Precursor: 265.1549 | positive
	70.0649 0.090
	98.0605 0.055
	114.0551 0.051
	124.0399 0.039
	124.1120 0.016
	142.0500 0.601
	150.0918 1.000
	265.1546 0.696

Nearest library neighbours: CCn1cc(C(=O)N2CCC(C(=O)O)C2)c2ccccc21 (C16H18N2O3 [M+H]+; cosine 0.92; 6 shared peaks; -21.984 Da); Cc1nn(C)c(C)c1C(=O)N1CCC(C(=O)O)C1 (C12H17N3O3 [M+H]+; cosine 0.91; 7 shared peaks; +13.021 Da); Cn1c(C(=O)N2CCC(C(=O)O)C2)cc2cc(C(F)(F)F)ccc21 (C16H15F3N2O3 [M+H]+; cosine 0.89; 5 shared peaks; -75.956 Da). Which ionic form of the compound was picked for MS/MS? [M+H]+. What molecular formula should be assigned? C14H20N2O3. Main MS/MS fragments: 150.0918 C9H12NO+; 142.0500 C6H8NO3+; 124.0399 C6H6NO2+; 114.0551 C5H8NO2+; 98.0605 C5H8NO+; 70.0649 C4H8N+. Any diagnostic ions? 70.0649 = pyrrolinium (proline/pyrrolidine immonium). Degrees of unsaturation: 6. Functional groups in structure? carboxylic acid; amide; pyrrolidine. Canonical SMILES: CCn1c(C)cc(C(=O)N2CCC(C(=O)O)C2)c1C. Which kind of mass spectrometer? Bruker timsTOF Pro 2. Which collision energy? 20 eV. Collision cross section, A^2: 161.4.
